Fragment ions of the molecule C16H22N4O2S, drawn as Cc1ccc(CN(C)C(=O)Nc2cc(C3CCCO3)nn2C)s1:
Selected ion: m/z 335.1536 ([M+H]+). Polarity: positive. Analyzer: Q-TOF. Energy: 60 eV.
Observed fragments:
77.0396 17
83.0251 15
111.0269 100
118.0532 17
133.0766 21
135.0561 28
136.0512 74
176.0825 26
Collision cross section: 181.9
